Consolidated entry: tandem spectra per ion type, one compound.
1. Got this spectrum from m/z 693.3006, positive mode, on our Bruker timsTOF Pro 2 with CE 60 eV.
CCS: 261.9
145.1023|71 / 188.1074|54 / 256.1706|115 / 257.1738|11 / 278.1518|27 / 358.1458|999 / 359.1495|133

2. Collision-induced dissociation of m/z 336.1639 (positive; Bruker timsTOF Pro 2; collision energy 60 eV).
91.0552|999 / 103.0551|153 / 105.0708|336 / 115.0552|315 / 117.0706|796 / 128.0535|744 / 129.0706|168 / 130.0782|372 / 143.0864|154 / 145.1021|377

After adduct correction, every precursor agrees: 335.1557 from 693.3006 as [2M+Na]+, 335.1566 from 336.1639 as [M+H]+.
formula	C18H25NO3S
fragments	from the [2M+Na]+ precursor, 358.1458 C18H25NNaO3S+; 188.1074 C12H14NO+; 145.1023 C11H13+
smiles	CC1CC(c2ccccc2)CN1C(=O)CC1(CS(C)(=O)=O)CC1
